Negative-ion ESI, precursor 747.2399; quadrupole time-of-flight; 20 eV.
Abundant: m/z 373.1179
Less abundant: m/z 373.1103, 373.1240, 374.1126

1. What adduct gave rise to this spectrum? [2M-H]-
2. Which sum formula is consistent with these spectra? C20H17F3N2O2
